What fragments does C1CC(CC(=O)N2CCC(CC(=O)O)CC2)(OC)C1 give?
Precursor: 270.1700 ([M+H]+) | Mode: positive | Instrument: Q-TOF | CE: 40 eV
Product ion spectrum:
strong (>30%): 85.065 81.071 82.066 152.072 124.077
medium (5-30%): 128.071 79.055 109.066 95.050 170.082 96.082 127.076 123.045 126.092 105.034 144.103
